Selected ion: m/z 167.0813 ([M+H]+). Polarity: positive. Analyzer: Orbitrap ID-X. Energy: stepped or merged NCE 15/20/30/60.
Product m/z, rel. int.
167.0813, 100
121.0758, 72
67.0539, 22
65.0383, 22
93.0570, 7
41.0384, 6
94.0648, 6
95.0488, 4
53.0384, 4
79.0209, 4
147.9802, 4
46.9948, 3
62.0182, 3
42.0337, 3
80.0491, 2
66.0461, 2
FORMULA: C8H10N2O2
GROUPS: carboxylic acid; pyrazole
SMILES: O=C(O)Cn1cc(C2CC2)cn1
NAME: 2-(4-Cyclopropyl-1H-pyrazol-1-yl)acetic acid
